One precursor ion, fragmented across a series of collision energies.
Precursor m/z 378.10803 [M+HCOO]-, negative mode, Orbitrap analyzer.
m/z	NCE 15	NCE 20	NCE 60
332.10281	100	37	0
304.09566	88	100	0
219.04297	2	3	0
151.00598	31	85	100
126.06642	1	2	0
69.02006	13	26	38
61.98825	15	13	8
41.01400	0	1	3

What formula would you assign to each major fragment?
332.10281 C14H15ClN7O-; 69.02006 CHN4-
Composition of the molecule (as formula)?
C14H16ClN7O
Output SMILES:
O=C(CCCn1cnnn1)NCCn1cnc2cc(Cl)ccc21
